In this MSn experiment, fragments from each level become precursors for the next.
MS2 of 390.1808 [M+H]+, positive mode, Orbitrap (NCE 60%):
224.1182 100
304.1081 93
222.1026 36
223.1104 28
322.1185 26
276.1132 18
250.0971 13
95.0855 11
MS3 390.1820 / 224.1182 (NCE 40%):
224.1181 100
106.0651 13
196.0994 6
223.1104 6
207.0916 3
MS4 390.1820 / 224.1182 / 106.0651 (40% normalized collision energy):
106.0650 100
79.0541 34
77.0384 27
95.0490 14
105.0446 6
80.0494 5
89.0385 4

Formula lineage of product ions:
C23H24N3O3+, minus C9H10O3 gives C14H14N3+, minus C7H6N2 gives C7H8N+
Q: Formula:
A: C23H23N3O3
Q: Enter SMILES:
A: CC1=CCC(C(=O)O)C(C(=O)Nc2ccc(-c3cn4cccc(C)c4n3)cc2)C1
